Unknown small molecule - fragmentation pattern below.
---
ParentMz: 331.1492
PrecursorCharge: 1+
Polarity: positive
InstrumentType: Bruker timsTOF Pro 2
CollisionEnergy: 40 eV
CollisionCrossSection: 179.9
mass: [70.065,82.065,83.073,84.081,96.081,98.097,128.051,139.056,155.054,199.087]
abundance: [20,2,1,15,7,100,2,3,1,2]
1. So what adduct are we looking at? [M+H]+
2. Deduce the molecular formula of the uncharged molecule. C15H23FN2O3S
3. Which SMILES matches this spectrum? COc1ccc(S(=O)(=O)N(C)C2CCCN(C)C2)c(C)c1F
